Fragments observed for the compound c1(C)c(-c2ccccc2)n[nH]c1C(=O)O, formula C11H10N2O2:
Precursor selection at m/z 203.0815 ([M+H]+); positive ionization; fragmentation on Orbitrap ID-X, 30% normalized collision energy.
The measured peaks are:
185.0709	100
203.0817	17
157.0759	13
135.0439	12
159.0916	8
118.0650	2
157.0528	2
